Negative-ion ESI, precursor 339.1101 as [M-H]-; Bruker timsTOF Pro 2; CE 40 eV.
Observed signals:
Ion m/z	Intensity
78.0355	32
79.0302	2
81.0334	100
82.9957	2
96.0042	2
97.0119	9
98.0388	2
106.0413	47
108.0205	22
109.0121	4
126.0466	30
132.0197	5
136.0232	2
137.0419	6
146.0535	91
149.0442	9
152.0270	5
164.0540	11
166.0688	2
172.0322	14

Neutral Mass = 340.1169
Precursor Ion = C15H17F2N4OS-
Fragments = 146.0535 C5H6F2N3-; 106.0413 C5H4N3-; 81.0334 C5H5O-
Formula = C15H18F2N4OS
Rdbe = 8
Groups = urea; thiophene; pyrazole
Smiles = CCC1c2ccsc2CCN1C(=O)Nc1ccn(CC(F)F)n1
